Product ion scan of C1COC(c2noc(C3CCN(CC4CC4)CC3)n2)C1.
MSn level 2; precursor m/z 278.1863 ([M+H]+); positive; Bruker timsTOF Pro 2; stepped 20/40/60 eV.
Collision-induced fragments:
[71.0492:7] [84.0808:9] [94.0651:3] [112.0760:24] [138.1280:6] [154.0979:5] [166.0982:6] [166.1233:33] [208.1452:100] [278.1867:49]
